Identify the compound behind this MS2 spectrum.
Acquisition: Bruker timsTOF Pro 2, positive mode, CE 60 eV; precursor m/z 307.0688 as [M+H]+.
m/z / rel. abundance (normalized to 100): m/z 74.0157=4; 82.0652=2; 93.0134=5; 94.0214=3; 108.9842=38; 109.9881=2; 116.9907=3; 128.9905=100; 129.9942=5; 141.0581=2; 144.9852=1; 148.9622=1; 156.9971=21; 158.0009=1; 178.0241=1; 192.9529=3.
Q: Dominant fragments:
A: 192.9529 C6H3ClFO2S+; 128.9905 C6H3ClF+; 108.9842 C6H2Cl+; 94.0214 C6H3F+; 93.0134 C6H2F+
Q: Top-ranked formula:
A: C12H16ClFN2O2S
Q: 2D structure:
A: CNC1CCCN(S(=O)(=O)c2cccc(Cl)c2F)C1
